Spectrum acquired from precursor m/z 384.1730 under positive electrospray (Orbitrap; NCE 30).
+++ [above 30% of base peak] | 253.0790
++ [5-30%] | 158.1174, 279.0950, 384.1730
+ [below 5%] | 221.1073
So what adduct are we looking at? [M+H]+. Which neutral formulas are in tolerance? C21H25N3O2S (-2.7 ppm), C12H27FN7O2PS (-3.0 ppm), C14H30N3O5PS (+3.5 ppm), C11H20F3N9O3 (+4.2 ppm); 43 CHNOPSFCl formulas within 5 ppm. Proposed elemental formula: C21H25N3O2S. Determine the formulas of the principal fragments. 279.0950 C17H15N2S+, 253.0790 C15H13N2S+, 158.1174 C8H16NO2+. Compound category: Benzothiazepines / Dibenzothiazepines. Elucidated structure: OCCOCCN1CCN(C2=Nc3ccccc3Sc3ccccc32)CC1. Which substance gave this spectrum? quetiapine.
